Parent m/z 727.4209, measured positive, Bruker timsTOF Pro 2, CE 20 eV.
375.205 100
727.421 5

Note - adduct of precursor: [2M+Na]+. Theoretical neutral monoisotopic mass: 352.2151. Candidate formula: C22H28N2O2.
